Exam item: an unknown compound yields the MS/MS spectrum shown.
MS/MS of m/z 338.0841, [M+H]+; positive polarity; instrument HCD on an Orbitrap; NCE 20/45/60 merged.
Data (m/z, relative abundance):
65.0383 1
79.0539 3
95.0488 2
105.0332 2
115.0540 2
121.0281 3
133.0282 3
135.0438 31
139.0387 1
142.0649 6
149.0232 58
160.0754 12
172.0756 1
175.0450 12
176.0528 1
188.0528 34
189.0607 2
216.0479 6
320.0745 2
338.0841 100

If [M+H]+ is correct, the neutral compound is 338.0841 - 1.0073 = 337.0768 Da.
Formula: C19H15NO3S, -1.3 ppm, RDBE 13 (one of 42 candidates at 5 ppm).
How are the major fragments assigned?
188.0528 C11H10NS+, loss of C8H6O3
175.0450 C10H9NS+, loss of C9H7O3
149.0232 C8H5O3+, loss of C11H11NS
142.0649 C10H8N+, loss of C9H8O3S
135.0438 C8H7O2+, loss of C11H9NOS
Give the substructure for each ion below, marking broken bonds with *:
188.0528 *CSc1cc(C)c2ccccc2n1
175.0450 *Sc1cc(C)c2ccccc2n1
149.0232 *C(=O)c1ccc2c(c1)OCO2
142.0649 *c1cc(C)c2ccccc2n1
Formula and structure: C19H15NO3S; c1cccc2c(C)cc(SCC(=O)c3ccc4c(c3)OCO4)nc12
